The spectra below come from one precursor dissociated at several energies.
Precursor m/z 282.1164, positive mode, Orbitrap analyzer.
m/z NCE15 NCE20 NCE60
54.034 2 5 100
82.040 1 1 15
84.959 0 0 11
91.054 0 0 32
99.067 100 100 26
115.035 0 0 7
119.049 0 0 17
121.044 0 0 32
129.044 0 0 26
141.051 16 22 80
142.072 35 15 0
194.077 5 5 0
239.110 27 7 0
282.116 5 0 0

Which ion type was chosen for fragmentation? [M+H]+
Neutral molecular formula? C12H13F2N5O
Putative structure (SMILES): CC(c1ccc(F)c(F)c1)n1cc(CNC(N)=O)nn1
